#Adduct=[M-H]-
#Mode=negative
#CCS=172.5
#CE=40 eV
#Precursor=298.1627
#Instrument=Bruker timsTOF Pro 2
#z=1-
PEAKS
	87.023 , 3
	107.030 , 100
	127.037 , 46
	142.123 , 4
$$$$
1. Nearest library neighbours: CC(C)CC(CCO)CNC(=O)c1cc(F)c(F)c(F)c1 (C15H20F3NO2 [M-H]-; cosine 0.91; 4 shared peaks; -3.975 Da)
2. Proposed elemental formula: C16H23F2NO2
3. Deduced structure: CCC(CC)(CCO)CNC(=O)c1cc(C)c(F)cc1F
